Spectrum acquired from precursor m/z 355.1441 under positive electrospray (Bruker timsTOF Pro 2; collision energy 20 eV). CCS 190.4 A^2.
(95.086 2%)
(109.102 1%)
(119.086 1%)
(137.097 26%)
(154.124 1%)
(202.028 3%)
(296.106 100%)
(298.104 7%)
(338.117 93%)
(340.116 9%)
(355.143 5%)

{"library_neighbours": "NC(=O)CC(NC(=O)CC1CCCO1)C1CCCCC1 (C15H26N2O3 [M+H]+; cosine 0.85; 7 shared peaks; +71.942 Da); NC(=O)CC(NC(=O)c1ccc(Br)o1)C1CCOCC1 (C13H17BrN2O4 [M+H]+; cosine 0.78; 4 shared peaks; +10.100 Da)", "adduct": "[M+H]+", "formula": "C15H22N4O4S", "fragments": "338.117 C15H20N3O4S+, 296.106 C13H18N3O3S+, 202.028 C6H8N3O3S+, 137.097 C9H13O+", "rdbe": "7", "name": "3-cyclohexyl-3-[(2-sulfamoylpyridin-4-yl)formamido]propanamide", "smiles": "NC(=O)CC(NC(=O)c1ccnc(S(N)(=O)=O)c1)C1CCCCC1"}
